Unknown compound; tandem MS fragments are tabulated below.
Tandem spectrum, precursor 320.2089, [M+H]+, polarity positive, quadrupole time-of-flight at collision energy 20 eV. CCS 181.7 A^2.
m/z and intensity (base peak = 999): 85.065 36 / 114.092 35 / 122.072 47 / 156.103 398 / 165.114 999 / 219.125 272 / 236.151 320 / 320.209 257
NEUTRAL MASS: 319.2008
PRECURSOR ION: C16H26N5O2+
FORMULA: C16H25N5O2
GROUPS: amide; piperazine; pyrimidine
SMILES: CC(C)CC(=O)NCCC(=O)N1CCN(c2ncccn2)CC1
